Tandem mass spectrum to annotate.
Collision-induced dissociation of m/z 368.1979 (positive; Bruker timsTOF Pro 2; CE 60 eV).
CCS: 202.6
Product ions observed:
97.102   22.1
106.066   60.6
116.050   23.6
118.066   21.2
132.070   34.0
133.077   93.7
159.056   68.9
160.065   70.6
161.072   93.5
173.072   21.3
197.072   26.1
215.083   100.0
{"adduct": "[M+H]+", "neutral_mass": "367.1896", "formula": "C21H25N3O3", "rdbe": "11", "smiles": "CC1CCC(N2CC(C(=O)Nc3ccc(-c4cnco4)cc3)CC2=O)CC1"}
